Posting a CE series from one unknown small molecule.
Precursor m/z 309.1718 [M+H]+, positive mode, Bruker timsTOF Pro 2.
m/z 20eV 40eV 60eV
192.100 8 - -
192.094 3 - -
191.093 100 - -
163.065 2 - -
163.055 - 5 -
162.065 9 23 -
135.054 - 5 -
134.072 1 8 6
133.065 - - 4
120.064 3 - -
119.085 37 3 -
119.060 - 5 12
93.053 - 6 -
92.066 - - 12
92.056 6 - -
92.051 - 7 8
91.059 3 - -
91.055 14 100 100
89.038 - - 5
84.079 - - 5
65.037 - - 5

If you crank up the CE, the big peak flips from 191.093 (C9H11N4O+) to 91.055 (C7H7+).
FRAGMENTS: 191.093 C9H11N4O+, 162.065 C8H8N3O+, 119.085 C9H11+, 91.055 C7H7+
FORMULA: C18H20N4O
SMILES: CCC(NCc1nc(-c2cc(C)ccn2)no1)c1ccccc1
NAME: {[3-(4-methylpyridin-2-yl)-1,2,4-oxadiazol-5-yl]methyl}[(1R)-1-phenylpropyl]amine
